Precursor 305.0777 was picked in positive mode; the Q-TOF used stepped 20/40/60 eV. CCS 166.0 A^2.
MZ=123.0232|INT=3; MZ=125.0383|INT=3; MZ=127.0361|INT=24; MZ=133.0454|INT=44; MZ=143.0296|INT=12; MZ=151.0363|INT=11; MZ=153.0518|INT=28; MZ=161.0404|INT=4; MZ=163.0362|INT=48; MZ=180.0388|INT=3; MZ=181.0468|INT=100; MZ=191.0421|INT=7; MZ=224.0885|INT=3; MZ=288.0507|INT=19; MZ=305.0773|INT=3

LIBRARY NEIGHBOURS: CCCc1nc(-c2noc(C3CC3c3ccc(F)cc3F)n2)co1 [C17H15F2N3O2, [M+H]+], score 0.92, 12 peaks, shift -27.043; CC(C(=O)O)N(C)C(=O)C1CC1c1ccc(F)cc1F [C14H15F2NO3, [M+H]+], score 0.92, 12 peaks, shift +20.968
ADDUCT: [M+H]+
FORMULA: C12H14F2N2O3S
FRAGMENTS: 181.0468 C10H7F2O+, 163.0362 C10H5F2+, 153.0518 C9H7F2+
SMILES: NS(=O)(=O)CCNC(=O)C1CC1c1cccc(F)c1F
